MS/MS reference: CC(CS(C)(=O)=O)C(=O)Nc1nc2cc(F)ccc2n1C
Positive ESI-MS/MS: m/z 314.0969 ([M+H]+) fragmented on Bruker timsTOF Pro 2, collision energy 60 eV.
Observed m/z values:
98.0405 6
124.0438 4
124.0558 5
125.0527 9
137.0518 4
139.0668 2
146.0725 3
149.0514 13
150.0586 9
151.0550 100
164.0624 9
166.0780 63
176.0624 3
177.0337 12
178.0784 3
192.0574 15
Collision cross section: 165.1
